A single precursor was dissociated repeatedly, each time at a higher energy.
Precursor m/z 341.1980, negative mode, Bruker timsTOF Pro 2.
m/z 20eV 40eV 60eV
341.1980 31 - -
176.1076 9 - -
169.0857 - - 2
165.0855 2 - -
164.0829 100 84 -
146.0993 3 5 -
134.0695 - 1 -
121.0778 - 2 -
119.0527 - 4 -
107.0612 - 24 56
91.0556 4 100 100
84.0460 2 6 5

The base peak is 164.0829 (C8H10N3O-) when the collision energy is low and 91.0556 (C7H7-) when it is high.
State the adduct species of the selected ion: [M-H]-. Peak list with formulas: 164.0829 C8H10N3O-; 107.0612 C6H7N2-; 91.0556 C7H7-. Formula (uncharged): C19H26N4O2. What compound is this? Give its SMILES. Cc1[nH]ncc1CCCNC(=O)N1CCOC(Cc2ccccc2)C1.
